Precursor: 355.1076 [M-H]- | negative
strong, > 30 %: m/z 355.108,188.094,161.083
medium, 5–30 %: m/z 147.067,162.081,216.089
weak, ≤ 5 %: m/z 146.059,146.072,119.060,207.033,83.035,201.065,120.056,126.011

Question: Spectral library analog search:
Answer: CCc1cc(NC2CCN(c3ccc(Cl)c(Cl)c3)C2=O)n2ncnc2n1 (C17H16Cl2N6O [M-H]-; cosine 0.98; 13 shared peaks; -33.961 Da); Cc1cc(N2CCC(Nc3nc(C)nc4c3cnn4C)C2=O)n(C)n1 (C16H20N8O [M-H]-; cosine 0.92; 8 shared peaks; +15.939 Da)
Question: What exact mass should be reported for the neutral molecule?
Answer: 356.1152
Question: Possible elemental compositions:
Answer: C13H22ClFN2O6 (-0.5 ppm), C15H13FN8O2 (+0.9 ppm), C17H17ClN6O (-1.0 ppm), C22H19ClF2 (+1.5 ppm), C20H18F2N2S (-2.8 ppm); 98 CHNOPSFCl formulas within 10 ppm
Question: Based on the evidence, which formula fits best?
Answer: C17H17ClN6O
Question: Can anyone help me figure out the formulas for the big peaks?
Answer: 188.094 C9H10N5-; 161.083 C8H9N4-; 147.067 C7H7N4-
Question: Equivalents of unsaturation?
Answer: 12
Question: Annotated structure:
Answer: n1c(CC)cc(NC2CCN(c3cccc(Cl)c3)C2=O)n2ncnc12
Question: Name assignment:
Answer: 1-(3-chlorophenyl)-3-({5-ethyl-[1,2,4]triazolo[1,5-a]pyrimidin-7-yl}amino)pyrrolidin-2-one
Question: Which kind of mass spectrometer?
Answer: Bruker timsTOF Pro 2
Question: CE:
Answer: 20/40/60 eV combined
Question: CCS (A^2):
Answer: 191.4
